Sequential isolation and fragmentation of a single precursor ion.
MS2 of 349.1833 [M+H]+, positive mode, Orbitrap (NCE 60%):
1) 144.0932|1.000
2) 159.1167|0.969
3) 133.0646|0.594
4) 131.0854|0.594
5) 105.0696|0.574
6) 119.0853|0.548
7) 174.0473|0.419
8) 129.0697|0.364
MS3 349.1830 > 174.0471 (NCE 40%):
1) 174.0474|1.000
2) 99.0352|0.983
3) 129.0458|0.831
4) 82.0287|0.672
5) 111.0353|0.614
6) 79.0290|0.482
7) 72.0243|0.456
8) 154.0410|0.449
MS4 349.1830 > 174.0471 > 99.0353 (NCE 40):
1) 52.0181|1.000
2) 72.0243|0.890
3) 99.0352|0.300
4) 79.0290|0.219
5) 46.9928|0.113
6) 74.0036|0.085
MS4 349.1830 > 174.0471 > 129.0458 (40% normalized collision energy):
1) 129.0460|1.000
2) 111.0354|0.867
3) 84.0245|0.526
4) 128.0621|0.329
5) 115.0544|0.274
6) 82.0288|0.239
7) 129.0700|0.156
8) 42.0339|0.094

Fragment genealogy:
C18H23F2N4O+ -(C12H17N)-> C6H6F2N3O+ -(CFN)-> C5H6FN2O+
1. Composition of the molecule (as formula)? C18H22F2N4O
2. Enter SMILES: Cc1cc(C)cc(C2CCN(C(=O)Nc3cnn(CC(F)F)c3)C2)c1
